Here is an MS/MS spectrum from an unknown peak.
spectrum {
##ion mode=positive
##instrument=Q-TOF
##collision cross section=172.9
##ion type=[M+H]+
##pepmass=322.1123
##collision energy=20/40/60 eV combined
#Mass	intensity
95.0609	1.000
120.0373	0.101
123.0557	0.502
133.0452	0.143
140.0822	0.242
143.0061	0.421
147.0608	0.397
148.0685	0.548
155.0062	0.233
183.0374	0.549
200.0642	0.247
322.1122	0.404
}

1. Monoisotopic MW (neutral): 321.1044
2. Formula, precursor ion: C16H18ClFN3O+
3. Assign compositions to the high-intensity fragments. 200.0642 C10H12ClFN+, 183.0374 C10H9ClF+, 148.0685 C10H9F+, 147.0608 C10H8F+, 143.0061 C7H5ClF+, 140.0822 C6H10N3O+, 123.0557 C6H7N2O+, 95.0609 C5H7N2+
4. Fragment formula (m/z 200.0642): C10H12ClFN+
5. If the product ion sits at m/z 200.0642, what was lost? C6H6N2O
6. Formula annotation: C16H17ClFN3O
7. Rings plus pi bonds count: 9
8. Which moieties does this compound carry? amide; benzene ring; pyrazole; aryl fluoride; aryl chloride
9. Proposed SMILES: c1c(CC(=O)NCC2(c3ccc(F)cc3Cl)CC2)n[nH]c1C
